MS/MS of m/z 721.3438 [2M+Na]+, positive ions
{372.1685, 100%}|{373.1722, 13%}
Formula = C21H23N3O2
Instrument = Bruker timsTOF Pro 2
Collision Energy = 20/40/60 eV combined
